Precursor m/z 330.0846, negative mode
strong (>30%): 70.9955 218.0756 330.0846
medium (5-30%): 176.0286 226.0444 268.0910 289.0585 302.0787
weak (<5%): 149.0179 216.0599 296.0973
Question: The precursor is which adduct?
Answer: [M-H]-
Question: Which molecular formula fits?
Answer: C15H17N5S2
Question: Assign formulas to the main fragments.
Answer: 289.0585 C13H13N4S2-; 218.0756 C11H12N3S-; 176.0286 C8H6N3S-
Question: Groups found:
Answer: thiophene; pyrimidine
Question: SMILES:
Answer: Cc1nnsc1CNc1ncnc2sc3c(c12)CCC(C)C3
Question: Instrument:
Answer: Orbitrap ID-X, MSn scans merged into one pseudo-MS2
Question: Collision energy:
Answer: NCE 20/30/40/60 merged
